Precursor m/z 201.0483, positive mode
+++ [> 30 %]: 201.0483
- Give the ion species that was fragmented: [M+H]+
- Possible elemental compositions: C11H8N2S (+1.0 ppm), C6H11F2O3P (-1.8 ppm), C10H10ClFO (+3.0 ppm); 7 CHNOPSFCl formulas within 5 ppm
- Based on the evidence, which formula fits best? C11H8N2S
- Parent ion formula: C11H9N2S+
- Instrument: Orbitrap ID-X
- CE: NCE 20
